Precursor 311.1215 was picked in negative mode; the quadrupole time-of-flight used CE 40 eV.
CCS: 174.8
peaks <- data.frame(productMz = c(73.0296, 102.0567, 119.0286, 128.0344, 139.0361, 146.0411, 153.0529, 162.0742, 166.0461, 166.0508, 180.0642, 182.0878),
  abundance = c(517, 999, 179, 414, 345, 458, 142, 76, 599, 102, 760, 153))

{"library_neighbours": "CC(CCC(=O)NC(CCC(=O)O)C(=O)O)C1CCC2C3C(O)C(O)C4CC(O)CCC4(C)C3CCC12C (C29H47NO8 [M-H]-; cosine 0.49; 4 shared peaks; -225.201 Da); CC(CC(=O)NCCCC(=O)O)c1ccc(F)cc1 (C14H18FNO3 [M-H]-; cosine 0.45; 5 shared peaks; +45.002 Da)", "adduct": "[M-H]-", "neutral_mass": "312.1285", "formula": "C15H18F2N2O3", "smiles": "CC(CNC(=O)N1CCc2c(F)cc(F)cc2C1C)C(=O)O"}
